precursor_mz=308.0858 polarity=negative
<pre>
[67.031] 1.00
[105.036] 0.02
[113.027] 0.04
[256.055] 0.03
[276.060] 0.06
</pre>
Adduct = [M-H]-
Neutral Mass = 309.0925
Formula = C14H13F2N3O3
Smiles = COC(=O)C(NC(=O)Cn1cccn1)c1cc(F)ccc1F
Instrument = Bruker timsTOF Pro 2
Collision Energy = 20 eV
Ccs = 168.6
